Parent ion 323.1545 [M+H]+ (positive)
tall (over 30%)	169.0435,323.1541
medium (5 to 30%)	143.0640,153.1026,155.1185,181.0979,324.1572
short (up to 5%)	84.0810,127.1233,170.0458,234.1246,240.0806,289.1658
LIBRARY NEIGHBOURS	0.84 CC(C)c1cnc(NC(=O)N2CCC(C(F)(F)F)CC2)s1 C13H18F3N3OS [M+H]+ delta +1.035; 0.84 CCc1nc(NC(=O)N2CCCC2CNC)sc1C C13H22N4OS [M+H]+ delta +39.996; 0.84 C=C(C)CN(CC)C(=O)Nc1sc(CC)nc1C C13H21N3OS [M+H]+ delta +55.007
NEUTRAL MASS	322.1463
FORMULA	C15H22N4O2S
SMILES	CCc1nc(NC(=O)N2CC(=O)NC3CCCCC32)sc1C
INSTRUMENT	Bruker timsTOF Pro 2
COLLISION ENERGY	20 eV
CCS	183.4
